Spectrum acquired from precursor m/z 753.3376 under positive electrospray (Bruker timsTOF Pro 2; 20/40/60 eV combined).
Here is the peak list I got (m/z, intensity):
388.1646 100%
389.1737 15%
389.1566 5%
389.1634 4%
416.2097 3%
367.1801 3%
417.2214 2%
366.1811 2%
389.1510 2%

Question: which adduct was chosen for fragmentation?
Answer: [2M+Na]+
Question: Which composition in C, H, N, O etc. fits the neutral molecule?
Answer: C21H23N3O3
